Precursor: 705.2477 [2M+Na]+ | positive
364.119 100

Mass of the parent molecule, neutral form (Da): 341.1288
Composition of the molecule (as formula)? C17H16FN5O2
Instrument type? Bruker timsTOF Pro 2
Energy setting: 40 eV
Collision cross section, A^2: 245.1
